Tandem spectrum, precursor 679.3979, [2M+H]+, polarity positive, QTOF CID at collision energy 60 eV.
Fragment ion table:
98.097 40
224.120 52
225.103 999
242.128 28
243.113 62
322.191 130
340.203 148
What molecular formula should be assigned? C20H25N3O2. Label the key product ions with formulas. 340.203 C20H26N3O2+, 322.191 C20H24N3O+, 225.103 C14H13N2O+, 224.120 C14H14N3+, 98.097 C6H12N+. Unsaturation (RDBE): 10. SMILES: Cc1ccccc1-n1nc(C(=O)NC2CCCCC2O)c2c1CCC2.
